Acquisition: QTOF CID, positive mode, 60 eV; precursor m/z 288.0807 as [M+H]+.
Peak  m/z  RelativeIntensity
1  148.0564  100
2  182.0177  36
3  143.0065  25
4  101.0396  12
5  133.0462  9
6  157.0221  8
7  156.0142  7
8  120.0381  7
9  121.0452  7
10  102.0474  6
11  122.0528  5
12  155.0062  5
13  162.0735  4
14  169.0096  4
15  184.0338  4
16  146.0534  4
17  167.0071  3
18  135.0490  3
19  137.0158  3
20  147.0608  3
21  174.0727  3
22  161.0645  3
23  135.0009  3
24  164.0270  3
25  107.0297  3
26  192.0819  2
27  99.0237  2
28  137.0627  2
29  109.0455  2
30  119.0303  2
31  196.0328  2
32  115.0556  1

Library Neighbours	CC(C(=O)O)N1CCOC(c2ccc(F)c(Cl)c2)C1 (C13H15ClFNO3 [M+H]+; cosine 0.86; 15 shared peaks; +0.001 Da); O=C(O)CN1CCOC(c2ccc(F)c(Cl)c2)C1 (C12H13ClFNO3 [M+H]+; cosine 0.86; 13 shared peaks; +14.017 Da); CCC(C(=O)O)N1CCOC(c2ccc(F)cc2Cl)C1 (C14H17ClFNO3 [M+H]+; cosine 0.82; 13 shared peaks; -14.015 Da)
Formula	C13H15ClFNO3
Name	3-[2-(3-chloro-4-fluorophenyl)morpholin-4-yl]propanoic acid
Smiles	O=C(O)CCN1CCOC(c2ccc(F)c(Cl)c2)C1
